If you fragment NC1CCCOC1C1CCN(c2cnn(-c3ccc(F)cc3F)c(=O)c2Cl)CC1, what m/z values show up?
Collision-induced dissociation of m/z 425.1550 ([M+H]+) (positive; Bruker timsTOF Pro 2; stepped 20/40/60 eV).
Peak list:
strong (>30%): 322.0555 425.1554
medium (5-30%): 71.0492 113.0203 141.0263 270.0235 284.0397 338.0841 408.1283
weak (<5%): 79.0542 91.0543 128.0313 181.0228 268.0081 296.0394 336.0712
Collision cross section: 199.7
